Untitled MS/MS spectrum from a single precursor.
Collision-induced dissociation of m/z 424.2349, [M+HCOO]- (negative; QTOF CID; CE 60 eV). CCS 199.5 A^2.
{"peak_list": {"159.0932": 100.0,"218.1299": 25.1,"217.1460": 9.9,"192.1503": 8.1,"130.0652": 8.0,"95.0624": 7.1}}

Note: [M+HCOO]- assumed; M = 424.2349 - 44.9982 = 379.2367 Da.
Within 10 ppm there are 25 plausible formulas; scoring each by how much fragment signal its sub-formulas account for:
C22H29N5O -1.4 ppm, 100%
C19H30FN5O2 -4.4 ppm, 100%
C17H29N7O3 +9.3 ppm, 100%
Coverage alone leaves C22H29N5O and C17H29N7O3 tied. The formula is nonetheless C22H29N5O (-1.4 ppm, RDBE 11).
Which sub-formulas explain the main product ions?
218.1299 C12H16N3O-, loss of C11H14N2O2
217.1460 C12H17N4-, loss of C11H13NO3
192.1503 C11H18N3-, loss of C12H12N2O3
159.0932 C10H11N2-, loss of C13H19N3O3
130.0652 C9H8N-, loss of C14H22N4O3
95.0624 C5H7N2-, loss of C18H23N3O3
Cleavage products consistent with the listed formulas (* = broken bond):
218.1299 *C(=O)N1CCCCCC1c1c(C)n[nH]c1C
192.1503 *N1CCCCCC1c1c(C)n[nH]c1C
159.0932 *NCCc1c[nH]c2ccccc12
130.0652 *Cc1c[nH]c2ccccc12
On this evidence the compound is 2-(3,5-dimethyl-1H-pyrazol-4-yl)-N-[2-(1H-indol-3-yl)ethyl]azepane-1-carboxamide (C22H29N5O), SMILES O=C(NCCc1c[nH]c2ccccc12)N1CCCCCC1c1c(C)n[nH]c1C.
